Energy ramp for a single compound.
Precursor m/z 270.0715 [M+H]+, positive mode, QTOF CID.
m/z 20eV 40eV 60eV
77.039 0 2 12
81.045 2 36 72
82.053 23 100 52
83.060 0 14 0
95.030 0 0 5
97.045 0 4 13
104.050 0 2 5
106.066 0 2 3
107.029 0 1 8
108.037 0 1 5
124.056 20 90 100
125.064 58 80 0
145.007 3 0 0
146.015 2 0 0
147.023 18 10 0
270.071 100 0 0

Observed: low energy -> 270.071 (C11H13FN3O2S+) base peak; high energy -> 124.056 (C7H7FN+) base peak.
fragments	147.023 C4H7N2O2S+; 124.056 C7H7FN+; 97.045 C6H6F+; 83.060 C4H7N2+; 82.053 C4H6N2+; 77.039 C6H5+
formula	C11H12FN3O2S
smiles	Cc1cc(F)ccc1NS(=O)(=O)c1cnn(C)c1
